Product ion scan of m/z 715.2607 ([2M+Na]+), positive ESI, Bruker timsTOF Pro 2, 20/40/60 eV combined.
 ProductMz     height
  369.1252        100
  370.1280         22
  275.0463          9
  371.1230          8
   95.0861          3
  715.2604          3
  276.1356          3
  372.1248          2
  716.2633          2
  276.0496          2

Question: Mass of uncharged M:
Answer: 346.1351
Question: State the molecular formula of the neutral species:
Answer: C18H22N2O3S
Question: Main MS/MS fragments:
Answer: 275.0463 C11H12N2NaO3S+, 95.0861 C7H11+
Question: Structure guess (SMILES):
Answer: Cc1nc(S(=O)(=O)N(C)C(C2CC2)C2CC2)c(-c2ccccc2)o1
